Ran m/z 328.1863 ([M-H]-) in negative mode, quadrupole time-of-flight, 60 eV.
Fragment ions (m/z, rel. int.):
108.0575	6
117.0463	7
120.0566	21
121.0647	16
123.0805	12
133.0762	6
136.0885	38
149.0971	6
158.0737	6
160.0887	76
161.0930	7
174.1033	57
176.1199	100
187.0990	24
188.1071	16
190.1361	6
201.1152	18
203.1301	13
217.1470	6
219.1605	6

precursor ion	C16H22N7O-
formula	C16H23N7O
rdbe	9
smiles	CC(C)c1n[nH]c(C2CN(C(=O)c3cnnn3C)CC2C2CC2)n1
